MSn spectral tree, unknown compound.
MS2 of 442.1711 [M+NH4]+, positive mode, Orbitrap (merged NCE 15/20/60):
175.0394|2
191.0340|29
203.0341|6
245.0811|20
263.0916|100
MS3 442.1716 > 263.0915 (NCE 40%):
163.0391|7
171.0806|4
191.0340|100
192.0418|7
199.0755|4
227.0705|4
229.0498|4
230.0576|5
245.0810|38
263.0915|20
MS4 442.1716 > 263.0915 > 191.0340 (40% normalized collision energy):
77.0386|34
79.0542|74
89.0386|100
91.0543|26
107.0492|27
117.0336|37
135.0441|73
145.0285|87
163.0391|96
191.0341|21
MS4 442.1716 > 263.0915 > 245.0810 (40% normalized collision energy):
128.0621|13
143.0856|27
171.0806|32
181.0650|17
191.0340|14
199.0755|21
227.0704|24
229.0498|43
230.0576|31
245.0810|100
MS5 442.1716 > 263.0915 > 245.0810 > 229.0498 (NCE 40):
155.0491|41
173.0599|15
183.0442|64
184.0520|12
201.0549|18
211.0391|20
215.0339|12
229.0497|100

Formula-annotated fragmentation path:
C20H28NO10+ -(C6H13NO5)-> C14H15O5+ -(C4H8O)-> C10H7O4+
C20H28NO10+ -(C6H13NO5)-> C14H15O5+ -(H2O)-> C14H13O4+ -(CH4)-> C13H9O4+
Assigned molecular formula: C20H24O10. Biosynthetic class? Shikimates and Phenylpropanoids; Coumarins. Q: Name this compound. Isorutarin. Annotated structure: CC(C)(OC1OC(CO)C(O)C(O)C1O)C1Cc2cc3ccc(=O)oc3c(O)c2O1. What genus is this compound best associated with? Ruta.
